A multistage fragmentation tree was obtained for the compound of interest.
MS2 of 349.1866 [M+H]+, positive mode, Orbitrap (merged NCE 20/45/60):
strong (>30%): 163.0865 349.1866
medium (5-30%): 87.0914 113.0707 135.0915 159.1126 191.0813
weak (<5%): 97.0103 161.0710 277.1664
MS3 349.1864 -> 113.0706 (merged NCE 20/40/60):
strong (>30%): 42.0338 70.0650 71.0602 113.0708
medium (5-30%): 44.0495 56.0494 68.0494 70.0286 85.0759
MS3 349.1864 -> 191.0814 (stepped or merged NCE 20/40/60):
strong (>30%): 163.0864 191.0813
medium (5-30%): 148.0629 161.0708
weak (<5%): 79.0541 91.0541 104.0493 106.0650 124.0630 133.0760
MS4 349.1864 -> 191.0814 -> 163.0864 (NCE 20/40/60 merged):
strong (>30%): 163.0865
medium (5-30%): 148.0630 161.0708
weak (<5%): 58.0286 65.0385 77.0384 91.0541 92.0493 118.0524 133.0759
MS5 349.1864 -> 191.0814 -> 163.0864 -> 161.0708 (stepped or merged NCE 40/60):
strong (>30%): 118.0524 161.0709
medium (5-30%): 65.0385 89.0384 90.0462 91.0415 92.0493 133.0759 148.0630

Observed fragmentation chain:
C17H25N4O4+ -(C12H16N2O3)-> C5H9N2O+
C17H25N4O4+ -(C7H14N2O2)-> C10H11N2O2+ -(CO)-> C9H11N2O+ -(H2)-> C9H9N2O+
{"formula": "C17H24N4O4", "smiles": "CCOC(=O)N1CCN(C(=O)C2CCc3nn(C)c(=O)cc3C2)CC1"}
